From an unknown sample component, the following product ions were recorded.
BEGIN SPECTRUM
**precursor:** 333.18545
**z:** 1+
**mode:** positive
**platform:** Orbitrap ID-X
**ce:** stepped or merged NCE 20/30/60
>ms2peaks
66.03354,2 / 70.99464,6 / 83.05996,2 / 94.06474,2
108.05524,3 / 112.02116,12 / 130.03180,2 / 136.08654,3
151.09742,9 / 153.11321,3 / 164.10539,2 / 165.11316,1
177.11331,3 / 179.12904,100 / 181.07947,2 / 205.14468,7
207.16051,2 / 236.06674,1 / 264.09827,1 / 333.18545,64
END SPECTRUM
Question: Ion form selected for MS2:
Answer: [M+H]+
Question: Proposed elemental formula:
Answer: C16H24N6S
Question: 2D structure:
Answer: CCNc1cc(C)nc(N2CCN(Cc3csc(C)n3)CC2)n1
Question: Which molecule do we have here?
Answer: N-ethyl-6-methyl-2-{4-[(2-methyl-1,3-thiazol-4-yl)methyl]piperazin-1-yl}pyrimidin-4-amine
